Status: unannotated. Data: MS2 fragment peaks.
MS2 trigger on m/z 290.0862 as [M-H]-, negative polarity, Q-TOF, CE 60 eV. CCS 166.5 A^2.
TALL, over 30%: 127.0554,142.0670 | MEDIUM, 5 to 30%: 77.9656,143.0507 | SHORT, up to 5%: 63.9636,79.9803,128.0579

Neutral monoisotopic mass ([M-H]-): 290.0862 + 1.0073 = 291.0935 Da
Even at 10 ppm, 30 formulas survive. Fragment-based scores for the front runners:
C15H17NO3S +1.9 ppm, 98%
C9H18N5O2PS +5.5 ppm, 100%
C8H14FN7O2S +7.2 ppm, 100%
Tie-break: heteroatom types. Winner C15H17NO3S (+1.9 ppm, RDBE 8); runner-up C9H18N5O2PS needs more element kinds.
So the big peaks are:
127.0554 C10H7-, loss of C5H9NO3S
77.9656 NO2S-, loss of C15H16O
63.9636 O2S-, loss of C15H16NO
Which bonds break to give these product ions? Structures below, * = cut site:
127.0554 *c1cccc2ccccc12
77.9656 *NS(*)(=O)=O
Annotation: O=S(=O)(NCC1(O)CCC1)c1cccc2ccccc12, C15H17NO3S
